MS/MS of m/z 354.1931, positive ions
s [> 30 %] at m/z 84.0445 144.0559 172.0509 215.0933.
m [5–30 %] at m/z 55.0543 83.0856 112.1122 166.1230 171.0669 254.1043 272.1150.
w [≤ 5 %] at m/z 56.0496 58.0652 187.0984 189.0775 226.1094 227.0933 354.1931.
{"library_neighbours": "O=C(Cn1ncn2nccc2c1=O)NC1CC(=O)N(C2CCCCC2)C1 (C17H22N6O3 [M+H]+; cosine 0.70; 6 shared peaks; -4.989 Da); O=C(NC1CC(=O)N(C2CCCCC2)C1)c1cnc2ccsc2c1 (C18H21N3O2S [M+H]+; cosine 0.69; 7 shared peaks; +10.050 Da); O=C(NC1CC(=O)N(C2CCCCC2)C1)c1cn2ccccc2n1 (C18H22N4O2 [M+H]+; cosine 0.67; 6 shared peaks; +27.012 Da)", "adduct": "[M+H]+", "neutral_mass": "353.1852", "formula": "C19H23N5O2", "smiles": "O=C(NC1CCN(C2CCCCC2)C1=O)c1ccnc(-c2ncc[nH]2)c1", "instrument": "Orbitrap ID-X", "collision_energy": "NCE 45"}
